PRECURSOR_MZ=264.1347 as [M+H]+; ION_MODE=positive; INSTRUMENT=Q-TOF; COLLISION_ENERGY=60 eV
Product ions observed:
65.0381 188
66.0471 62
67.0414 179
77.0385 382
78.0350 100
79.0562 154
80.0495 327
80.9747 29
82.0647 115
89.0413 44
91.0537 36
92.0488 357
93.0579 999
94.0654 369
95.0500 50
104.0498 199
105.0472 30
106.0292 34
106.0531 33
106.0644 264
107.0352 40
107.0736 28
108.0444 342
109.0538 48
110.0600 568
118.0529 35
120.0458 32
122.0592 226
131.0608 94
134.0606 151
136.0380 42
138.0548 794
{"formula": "C13H17N3O3", "groups": "alcohol; pyridine", "smiles": "Cc1ccc(OCc2nnc(C(C)C)o2)c(CO)n1"}
